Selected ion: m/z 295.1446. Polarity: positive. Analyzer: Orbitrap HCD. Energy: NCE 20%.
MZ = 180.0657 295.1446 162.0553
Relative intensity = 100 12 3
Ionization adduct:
[M+H]+
Formula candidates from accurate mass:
C10H20ClFN6O (+0.7 ppm), C18H18N2O2 (+1.7 ppm), C15H22ClF3 (+3.8 ppm), C10H22N4O4S (+3.9 ppm), C17H23ClO2 (-4.5 ppm); 15 CHNOPSFCl formulas within 5 ppm
From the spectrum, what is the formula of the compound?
C18H18N2O2
Substructures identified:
amide; benzene ring; pyridine
Write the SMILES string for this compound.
c1(=O)c(C(=O)N2CC(C)c3ccccc32)cccn1C1CC1
